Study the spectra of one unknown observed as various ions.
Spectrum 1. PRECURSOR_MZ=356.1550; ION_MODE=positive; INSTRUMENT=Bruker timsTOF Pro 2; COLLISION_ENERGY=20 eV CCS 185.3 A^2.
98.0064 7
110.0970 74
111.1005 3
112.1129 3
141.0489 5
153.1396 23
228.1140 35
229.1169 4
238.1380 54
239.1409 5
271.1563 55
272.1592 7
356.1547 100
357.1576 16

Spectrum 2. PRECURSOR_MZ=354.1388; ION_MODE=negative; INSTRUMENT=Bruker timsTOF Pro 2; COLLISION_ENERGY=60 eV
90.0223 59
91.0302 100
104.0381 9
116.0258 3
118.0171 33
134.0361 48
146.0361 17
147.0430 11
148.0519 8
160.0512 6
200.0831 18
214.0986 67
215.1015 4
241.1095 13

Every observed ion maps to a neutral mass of 355.1477 from 356.1550 as [M+H]+, 355.1461 from 354.1388 as [M-H]-.
FORMULA: C18H21N5OS
FRAGMENTS: from the [M+H]+ precursor, 271.1563 C15H19N4O+, 238.1380 C12H20N3S+, 228.1140 C13H14N3O+, 153.1396 C9H17N2+, 110.0970 C7H12N+
SMILES: CN(Cc1nccs1)C1CC12CCN(C(=O)c1cc(C#N)c[nH]1)CC2
